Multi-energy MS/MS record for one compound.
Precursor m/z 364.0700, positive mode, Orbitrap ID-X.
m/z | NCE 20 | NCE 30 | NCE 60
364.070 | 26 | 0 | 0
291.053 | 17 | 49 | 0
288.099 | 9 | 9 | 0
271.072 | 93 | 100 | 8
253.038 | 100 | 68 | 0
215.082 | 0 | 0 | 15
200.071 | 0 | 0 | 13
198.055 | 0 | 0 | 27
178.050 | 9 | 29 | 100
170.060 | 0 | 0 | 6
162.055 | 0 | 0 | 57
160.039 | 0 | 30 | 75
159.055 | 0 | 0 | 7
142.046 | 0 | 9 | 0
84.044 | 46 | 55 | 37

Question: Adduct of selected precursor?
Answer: [M+H]+
Question: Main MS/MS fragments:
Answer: 291.053 C14H12ClN2O3+; 271.072 C14H11N2O4+; 253.038 C11H10ClN2O3+; 215.082 C12H11N2O2+; 200.071 C12H10NO2+; 198.055 C12H8NO2+; 162.055 C9H8NO2+; 160.039 C9H6NO2+
Question: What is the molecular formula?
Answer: C16H14ClN3O5
Question: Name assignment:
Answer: TNF-alpha-IN-1
Question: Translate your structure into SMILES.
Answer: O=C(CCl)NCc1cccc2c1C(=O)N(C1CCC(=O)NC1=O)C2=O
